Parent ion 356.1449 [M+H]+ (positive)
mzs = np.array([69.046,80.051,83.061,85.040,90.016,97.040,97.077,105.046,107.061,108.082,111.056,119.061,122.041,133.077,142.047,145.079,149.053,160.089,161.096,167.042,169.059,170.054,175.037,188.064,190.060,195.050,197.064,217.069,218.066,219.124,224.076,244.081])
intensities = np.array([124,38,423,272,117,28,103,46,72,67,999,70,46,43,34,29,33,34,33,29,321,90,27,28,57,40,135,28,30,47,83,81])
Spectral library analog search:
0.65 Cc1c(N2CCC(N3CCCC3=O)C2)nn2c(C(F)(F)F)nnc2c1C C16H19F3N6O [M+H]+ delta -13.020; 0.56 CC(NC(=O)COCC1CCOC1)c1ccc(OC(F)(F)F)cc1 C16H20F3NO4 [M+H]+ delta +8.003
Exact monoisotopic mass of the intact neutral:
355.1368
Molecular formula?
C14H16F3N7O
Annotate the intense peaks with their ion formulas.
244.081 C9H9F3N5+; 111.056 C5H7N2O+; 97.077 C5H9N2+; 85.040 C3H5N2O+; 83.061 C4H7N2+; 69.046 C3H5N2+
Q: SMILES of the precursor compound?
Cc1c(N2CCN3C(=O)NCC3C2)nn2c(C(F)(F)F)nnc2c1C
Which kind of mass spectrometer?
Bruker timsTOF Pro 2
Which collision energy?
60 eV
Collision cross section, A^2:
174.2
